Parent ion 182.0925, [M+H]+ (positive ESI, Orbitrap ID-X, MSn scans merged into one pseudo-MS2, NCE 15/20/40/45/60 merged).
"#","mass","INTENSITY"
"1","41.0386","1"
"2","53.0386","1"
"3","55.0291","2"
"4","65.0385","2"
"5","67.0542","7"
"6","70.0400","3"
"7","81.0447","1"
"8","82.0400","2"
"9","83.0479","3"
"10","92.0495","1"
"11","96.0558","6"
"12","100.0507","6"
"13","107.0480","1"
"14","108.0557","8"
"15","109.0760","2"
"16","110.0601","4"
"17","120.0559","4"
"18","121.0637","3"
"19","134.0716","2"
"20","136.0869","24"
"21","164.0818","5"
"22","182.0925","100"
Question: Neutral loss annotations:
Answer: H2O (water) to 164.0818, CH2O2 (formic acid (or H2O + CO)) to 136.0869
Question: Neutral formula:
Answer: C8H11N3O2
Question: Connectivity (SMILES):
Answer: O=C(O)C1CCc2nncn2CC1
